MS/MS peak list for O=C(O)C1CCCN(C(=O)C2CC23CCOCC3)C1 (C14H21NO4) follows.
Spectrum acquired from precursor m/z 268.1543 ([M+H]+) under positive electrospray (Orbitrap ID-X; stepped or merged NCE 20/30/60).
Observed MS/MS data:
ms2 = [(130.0861, 100, "C6H12NO2+"), (268.1541, 70, "C14H22NO4+"), (93.0696, 61, "C7H9+"), (91.0539, 43, "C7H7+"), (95.0488, 31, "C6H7O+"), (84.0804, 31, "C5H10N+"), (112.0754, 16, "C6H10NO+"), (139.0752, 13, "C8H11O2+"), (77.0382, 12, "C6H5+"), (250.1436, 9, "C14H20NO3+"), (67.0539, 5, "C5H7+"), (81.0695, 4, "C6H9+"), (56.0492, 4, "C3H6N+"), (128.0704, 4, "C6H10NO2+"), (55.0540, 3, "C4H7+")]
